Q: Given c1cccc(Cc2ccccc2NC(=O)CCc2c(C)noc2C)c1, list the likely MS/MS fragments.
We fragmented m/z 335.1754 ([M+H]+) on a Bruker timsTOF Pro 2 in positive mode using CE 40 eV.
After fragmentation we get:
220.112 | 12.0 C16H14N+; 205.089 | 3.0 C15H11N+; 167.085 | 3.2 C13H11+
152.068 | 4.2; 142.066 | 2.9 C10H8N+; 132.045 | 12.2 C8H6NO+
110.060 | 34.5 C6H8NO+; 106.065 | 14.8 C7H8N+; 91.054 | 100.0 C7H7+
86.060 | 2.8; 82.065 | 3.5 C5H8N+; 68.049 | 9.8 C4H6N+
Collision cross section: 174.8
